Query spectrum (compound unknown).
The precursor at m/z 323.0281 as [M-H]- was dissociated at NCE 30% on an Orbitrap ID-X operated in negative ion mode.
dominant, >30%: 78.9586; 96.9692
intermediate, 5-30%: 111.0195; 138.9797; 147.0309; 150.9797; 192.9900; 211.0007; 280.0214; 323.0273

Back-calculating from [M-H]-, 323.0281 + 1.0073 yields a neutral mass of 324.0354 Da.
Elemental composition C9H13N2O9P (-1.5 ppm, RDBE 5), picked from 58 formulas within 5 ppm.
So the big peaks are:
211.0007 C5H8O7P-, loss of C4H4N2O2
138.9797 C2H4O5P-, loss of C7H8N2O4
111.0195 C4H3N2O2-, loss of C5H9O7P
96.9692 H2O4P-, loss of C9H10N2O5; dihydrogen phosphate
78.9586 O3P-, loss of C9H12N2O6; metaphosphate
Substructure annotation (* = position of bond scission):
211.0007 *C1OC(COP(=O)(O)O)C(O)C1O
138.9797 *OC(*)COP(=O)(O)O
111.0195 *n1ccc(=O)[nH]c1=O
96.9692 *OP(=O)(O)O
Assigned: Uridine 5'-monophosphate / C9H13N2O9P / O=c1ccn(C2OC(COP(=O)(O)O)C(O)C2O)c(=O)[nH]1
What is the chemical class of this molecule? Pyrimidine nucleotides / Pyrimidine ribonucleotides
Which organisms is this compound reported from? Homo sapiens, Caenorhabditis elegans, Escherichia coli
